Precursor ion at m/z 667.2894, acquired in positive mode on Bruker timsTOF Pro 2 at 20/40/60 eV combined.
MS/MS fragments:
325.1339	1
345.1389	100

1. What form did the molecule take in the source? [2M+Na]+
2. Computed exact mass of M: 322.1493
3. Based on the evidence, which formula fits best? C17H20F2N2O2
